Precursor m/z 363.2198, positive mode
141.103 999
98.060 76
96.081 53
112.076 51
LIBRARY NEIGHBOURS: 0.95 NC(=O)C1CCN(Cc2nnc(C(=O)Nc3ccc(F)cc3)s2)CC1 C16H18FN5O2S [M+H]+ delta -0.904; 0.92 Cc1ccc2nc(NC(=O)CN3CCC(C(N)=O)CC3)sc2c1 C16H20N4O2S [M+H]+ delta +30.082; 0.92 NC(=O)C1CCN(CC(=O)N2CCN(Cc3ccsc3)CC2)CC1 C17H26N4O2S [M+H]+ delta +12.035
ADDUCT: [M+H]+
CANDIDATE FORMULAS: C12H27FN10S (+0.1 ppm), C19H27FN4O2 (+2.0 ppm), C14H27F5N4O (+5.6 ppm); 38 CHNOPSFCl formulas within 10 ppm
FORMULA: C19H27FN4O2
PRECURSOR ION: C19H28FN4O2+
FRAGMENTS: 141.103 C7H13N2O+, 112.076 C6H10NO+, 98.060 C5H8NO+, 96.081 C6H10N+
SMILES: C(CN1CCC(C(N)=O)CC1)C(=O)N1CCN(c2ccc(F)cc2)CC1
INSTRUMENT: Bruker timsTOF Pro 2
COLLISION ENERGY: 40 eV
CCS: 195.6
